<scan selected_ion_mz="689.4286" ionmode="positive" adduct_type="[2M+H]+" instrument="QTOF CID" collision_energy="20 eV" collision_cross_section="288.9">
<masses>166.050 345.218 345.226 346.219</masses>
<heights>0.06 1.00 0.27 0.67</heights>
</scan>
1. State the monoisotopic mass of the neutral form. 344.2100
2. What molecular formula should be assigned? C20H28N2O3
3. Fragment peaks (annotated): 345.218 C20H29N2O3+; 166.050 C8H8NO3+
4. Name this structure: 2-cyclohexyl-N-{2-[(2-hydroxy-2,3-dihydro-1H-inden-2-yl)formamido]ethyl}acetamide
5. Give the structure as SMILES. O=C(CC1CCCCC1)NCCNC(=O)C1(O)Cc2ccccc2C1
